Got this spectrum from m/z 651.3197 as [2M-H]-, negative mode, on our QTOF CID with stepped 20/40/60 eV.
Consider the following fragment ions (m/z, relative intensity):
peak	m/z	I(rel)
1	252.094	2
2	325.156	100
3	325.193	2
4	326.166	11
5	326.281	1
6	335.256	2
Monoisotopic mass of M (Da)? 326.1630. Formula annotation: C19H22N2O3. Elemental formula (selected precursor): C38H43N4O6-. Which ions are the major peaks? 325.156 C19H21N2O3-.
